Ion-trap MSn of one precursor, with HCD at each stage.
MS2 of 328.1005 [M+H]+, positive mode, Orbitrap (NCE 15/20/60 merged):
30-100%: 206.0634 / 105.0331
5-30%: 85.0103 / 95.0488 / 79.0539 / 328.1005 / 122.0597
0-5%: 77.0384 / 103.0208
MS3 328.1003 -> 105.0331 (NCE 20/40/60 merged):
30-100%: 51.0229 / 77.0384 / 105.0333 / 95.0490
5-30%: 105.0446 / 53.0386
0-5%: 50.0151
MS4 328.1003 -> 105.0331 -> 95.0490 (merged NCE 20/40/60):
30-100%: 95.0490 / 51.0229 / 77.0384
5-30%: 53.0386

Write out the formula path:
C18H18NO3S+ -(C11H13NO2S)-> C7H5O+
formula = C18H17NO3S
class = Benzenoids > Benzene and substituted derivatives
smiles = O=C(NC1CSCC1OC(=O)c1ccccc1)c1ccccc1
